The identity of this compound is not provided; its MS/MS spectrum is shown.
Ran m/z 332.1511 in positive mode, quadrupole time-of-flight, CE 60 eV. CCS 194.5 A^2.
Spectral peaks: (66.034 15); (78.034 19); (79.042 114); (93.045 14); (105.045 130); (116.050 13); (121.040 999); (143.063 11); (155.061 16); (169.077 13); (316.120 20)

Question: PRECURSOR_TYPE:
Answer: [M+H]+
Question: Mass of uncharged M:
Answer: 331.1433
Question: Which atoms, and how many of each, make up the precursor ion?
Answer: C19H18N5O+
Question: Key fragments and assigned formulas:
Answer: 105.045 C6H5N2+, 79.042 C5H5N+
Question: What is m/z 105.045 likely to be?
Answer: C6H5N2+
Question: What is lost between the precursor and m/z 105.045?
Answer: C13H13N3O
Question: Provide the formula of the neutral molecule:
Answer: C19H17N5O
Question: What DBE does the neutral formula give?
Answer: 14
Question: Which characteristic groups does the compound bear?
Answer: benzene ring, pyridine, pyrazole
Question: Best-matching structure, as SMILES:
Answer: CC(C)c1cc(-c2nc(-c3ccncc3)no2)nn1-c1ccccc1
Question: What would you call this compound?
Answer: 4-{5-[1-phenyl-5-(propan-2-yl)-1H-pyrazol-3-yl]-1,2,4-oxadiazol-3-yl}pyridine
